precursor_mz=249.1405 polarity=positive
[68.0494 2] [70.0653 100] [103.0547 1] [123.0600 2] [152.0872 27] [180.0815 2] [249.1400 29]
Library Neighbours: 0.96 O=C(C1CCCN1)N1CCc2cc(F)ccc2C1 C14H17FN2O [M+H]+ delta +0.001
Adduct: [M+H]+
Neutral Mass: 248.1325
Formula: C14H17FN2O
Fragments: 152.0872 C9H11FN+, 70.0653 C4H8N+
Name: 8-fluoro-2-(pyrrolidine-2-carbonyl)-1,2,3,4-tetrahydroisoquinoline
Smiles: O=C(C1CCCN1)N1CCc2cccc(F)c2C1
Instrument: Bruker timsTOF Pro 2
Collision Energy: stepped 20/40/60 eV
Ccs: 158.0
